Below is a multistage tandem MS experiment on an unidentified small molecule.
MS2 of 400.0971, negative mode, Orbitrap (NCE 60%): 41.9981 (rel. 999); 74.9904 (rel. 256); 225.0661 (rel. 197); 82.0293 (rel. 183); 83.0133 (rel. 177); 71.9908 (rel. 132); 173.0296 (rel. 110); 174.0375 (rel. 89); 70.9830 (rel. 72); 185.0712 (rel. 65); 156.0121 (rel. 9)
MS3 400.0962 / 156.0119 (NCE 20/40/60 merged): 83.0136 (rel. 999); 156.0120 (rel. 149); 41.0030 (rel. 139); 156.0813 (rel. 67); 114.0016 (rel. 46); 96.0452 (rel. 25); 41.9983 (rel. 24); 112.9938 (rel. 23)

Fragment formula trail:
C19H18N3O5S-, minus C13H12N2O3 gives C6H6NO2S-
- Which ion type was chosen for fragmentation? [M-H]-
- MolecularFormula: C19H19N3O5S
- What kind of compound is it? Organic acids and derivatives > Carboxylic acids and derivatives > Amino acids, peptides, and analogues
- Output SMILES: Cc1onc(-c2ccccc2)c1C(=O)NC1C(=O)N2C1SC(C)(C)C2C(=O)O
- Which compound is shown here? oxacillin
